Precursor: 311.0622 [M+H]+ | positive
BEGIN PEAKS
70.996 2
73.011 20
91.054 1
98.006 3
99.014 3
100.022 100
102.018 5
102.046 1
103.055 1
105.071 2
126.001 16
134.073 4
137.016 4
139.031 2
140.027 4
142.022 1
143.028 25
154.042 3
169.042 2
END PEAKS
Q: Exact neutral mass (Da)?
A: 310.0543
Q: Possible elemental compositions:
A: C14H15ClN2O2S (+2.1 ppm), C10H5F3N8O (+3.5 ppm), C10H14O11 (+4.2 ppm), C11H14Cl2F2N4 (-4.6 ppm), C15H7F5N2 (+6.4 ppm); 84 CHNOPSFCl formulas within 10 ppm
Q: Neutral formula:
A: C14H15ClN2O2S
Q: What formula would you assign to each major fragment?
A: 143.028 C5H7N2OS+, 140.027 C7H7ClN+, 137.016 C8H6Cl+, 126.001 C5H4NOS+, 100.022 C4H6NS+, 98.006 C4H4NS+
Q: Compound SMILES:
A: C(OC)C(NC(=O)c1scnc1C)c1ccc(Cl)cc1
Q: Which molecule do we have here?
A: N-[1-(4-chlorophenyl)-2-methoxyethyl]-4-methyl-1,3-thiazole-5-carboxamide
Q: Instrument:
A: Bruker timsTOF Pro 2
Q: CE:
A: 40 eV
Q: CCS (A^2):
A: 178.9
